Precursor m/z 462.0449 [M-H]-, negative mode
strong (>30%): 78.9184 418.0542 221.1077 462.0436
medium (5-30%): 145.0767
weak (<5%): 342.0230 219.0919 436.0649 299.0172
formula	C23H18BrN3O3
precursor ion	C23H17BrN3O3-
fragments	418.0542 C22H17BrN3O-, 342.0230 C16H13BrN3O-, 221.1077 C15H13N2-, 219.0919 C15H11N2-, 145.0767 C9H9N2-, 78.9184 Br-
diagnostic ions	78.9184 = bromide
smiles	Cc1cc(C=C(C#N)C(=O)Nc2cccc(Br)c2)c(C)n1-c1ccc(C(=O)O)cc1
instrument	Orbitrap ID-X, MSn scans merged into one pseudo-MS2
collision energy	NCE 20/30/40/60 merged
